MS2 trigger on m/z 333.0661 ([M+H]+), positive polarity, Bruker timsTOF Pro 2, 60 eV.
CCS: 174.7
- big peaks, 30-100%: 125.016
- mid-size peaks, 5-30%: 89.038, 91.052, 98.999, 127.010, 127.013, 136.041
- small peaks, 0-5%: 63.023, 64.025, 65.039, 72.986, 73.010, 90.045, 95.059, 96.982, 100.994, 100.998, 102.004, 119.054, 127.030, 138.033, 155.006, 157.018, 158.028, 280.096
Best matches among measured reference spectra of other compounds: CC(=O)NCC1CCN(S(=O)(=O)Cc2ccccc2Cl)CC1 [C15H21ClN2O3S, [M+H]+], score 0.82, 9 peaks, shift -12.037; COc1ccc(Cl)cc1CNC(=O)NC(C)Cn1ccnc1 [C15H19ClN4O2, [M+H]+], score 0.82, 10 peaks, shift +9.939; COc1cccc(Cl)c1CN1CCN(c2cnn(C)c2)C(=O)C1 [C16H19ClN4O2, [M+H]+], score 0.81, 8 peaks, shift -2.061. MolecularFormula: C13H17ClN2O4S. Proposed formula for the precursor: C13H18ClN2O4S+. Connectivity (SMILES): COc1ccc(Cl)cc1CNC(=O)NC1CCS(=O)(=O)C1.
